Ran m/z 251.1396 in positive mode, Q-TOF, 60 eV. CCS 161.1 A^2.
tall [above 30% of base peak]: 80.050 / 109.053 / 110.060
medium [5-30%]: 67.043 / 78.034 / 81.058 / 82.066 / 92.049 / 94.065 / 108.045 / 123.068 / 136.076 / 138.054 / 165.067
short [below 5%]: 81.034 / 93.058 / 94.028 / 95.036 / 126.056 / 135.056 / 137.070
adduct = [M+H]+
formula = C13H18N2O3
name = 4-(2,2-dimethylmorpholine-4-carbonyl)-1-methyl-1,2-dihydropyridin-2-one
smiles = Cn1ccc(C(=O)N2CCOC(C)(C)C2)cc1=O
